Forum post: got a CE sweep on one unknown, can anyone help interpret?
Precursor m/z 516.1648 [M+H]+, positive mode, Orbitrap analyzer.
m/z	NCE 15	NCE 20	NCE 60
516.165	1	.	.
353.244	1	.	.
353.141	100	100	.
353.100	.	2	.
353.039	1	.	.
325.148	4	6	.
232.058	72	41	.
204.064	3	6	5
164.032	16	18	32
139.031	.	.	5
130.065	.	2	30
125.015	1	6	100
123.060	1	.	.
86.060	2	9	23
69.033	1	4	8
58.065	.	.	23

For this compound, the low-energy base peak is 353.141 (C21H22ClN2O+) and the high-energy base peak is 125.015 (C7H6Cl+).
Q: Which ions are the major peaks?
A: 353.141 C21H22ClN2O+; 232.058 C10H9F3NO2+; 164.032 C6H5F3NO+; 130.065 C9H8N+; 125.015 C7H6Cl+; 86.060 C4H8NO+; 58.065 C3H8N+
Q: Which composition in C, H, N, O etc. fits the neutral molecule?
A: C27H25ClF3N3O2
Q: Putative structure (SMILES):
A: C(C)(C)(Oc1ccc(C(F)(F)F)cn1)C(=O)NC(C)C(Cc1ccc(Cl)cc1)c1cccc(C#N)c1
